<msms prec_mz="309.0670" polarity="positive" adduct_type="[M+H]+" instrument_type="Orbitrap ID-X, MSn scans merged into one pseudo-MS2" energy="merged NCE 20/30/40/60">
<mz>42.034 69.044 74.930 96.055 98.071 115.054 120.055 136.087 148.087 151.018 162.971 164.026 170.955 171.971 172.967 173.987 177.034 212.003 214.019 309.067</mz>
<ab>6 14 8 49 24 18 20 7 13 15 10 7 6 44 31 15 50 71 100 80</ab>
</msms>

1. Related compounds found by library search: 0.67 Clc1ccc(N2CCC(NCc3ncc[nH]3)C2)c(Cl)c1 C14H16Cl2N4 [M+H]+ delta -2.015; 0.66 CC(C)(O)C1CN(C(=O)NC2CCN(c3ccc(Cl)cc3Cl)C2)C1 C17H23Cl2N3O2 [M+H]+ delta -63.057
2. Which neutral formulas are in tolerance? C14H14Cl2N4 (+0.6 ppm), C10H19Cl2FO5 (+1.2 ppm), C9H13FN4O5S (+2.1 ppm), C6H18Cl2N6O2S (+2.7 ppm); 39 CHNOPSFCl formulas within 5 ppm
3. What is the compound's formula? C14H14Cl2N4
4. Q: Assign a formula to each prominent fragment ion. 214.019 C10H10Cl2N+, 212.003 C10H8Cl2N+, 177.034 C10H8ClN+
5. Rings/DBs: 9
6. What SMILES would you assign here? Clc1ccc(N2CCC(Nc3cnccn3)C2)cc1Cl
